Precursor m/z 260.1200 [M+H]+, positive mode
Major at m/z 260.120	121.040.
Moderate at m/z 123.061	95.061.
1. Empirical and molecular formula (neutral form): C14H14FN3O
2. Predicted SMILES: C(=O)(Nc1cccnc1)NC(C)c1cccc(F)c1
3. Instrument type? Bruker timsTOF Pro 2
4. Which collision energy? 20 eV
5. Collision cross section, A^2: 162.5
